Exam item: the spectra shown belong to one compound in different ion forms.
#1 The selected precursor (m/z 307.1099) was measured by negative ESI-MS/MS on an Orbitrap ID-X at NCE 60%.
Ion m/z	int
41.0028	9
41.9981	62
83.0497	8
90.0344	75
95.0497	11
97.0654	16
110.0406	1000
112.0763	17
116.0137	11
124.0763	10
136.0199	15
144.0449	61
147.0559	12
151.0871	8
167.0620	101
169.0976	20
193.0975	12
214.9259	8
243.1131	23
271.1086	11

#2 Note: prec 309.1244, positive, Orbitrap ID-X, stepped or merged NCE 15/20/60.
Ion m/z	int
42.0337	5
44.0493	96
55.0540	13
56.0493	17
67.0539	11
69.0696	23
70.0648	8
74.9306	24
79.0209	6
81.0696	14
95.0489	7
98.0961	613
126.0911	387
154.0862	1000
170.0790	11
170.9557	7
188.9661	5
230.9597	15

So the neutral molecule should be 308.1172 from 307.1099 as [M-H]-; 308.1171 from 309.1244 as [M+H]+.
Question: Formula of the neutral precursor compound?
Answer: C15H17FN2O4
Question: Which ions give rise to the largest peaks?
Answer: from the [M-H]- precursor, 110.0406 C6H5FN-, 90.0344 C6H4N-, 41.9981 CNO-
Question: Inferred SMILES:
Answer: O=C(CN1CCCCCC1=O)Nc1ccc(F)c(C(=O)O)c1
